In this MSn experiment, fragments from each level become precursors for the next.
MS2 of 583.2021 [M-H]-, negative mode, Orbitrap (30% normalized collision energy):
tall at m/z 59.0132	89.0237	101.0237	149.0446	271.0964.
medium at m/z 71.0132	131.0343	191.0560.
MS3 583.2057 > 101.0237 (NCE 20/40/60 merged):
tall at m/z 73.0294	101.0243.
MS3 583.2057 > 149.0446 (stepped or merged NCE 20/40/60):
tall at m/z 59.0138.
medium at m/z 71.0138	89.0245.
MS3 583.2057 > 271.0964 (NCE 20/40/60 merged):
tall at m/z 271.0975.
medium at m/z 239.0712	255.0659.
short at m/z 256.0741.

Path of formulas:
C27H35O14- -(C23H30O11)-> C4H5O3-
C27H35O14- -(C22H26O9)-> C5H9O5-
C27H35O14- -(C11H20O10)-> C16H15O4-
Molecular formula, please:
C27H36O14
Predicted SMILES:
O1C(COC2OCC(O)(CO)C2O)C(O)C(O)C(O)C1OC(C)(C)C1Cc2c(cc3oc(C)cc(=O)c3c2OC)O1
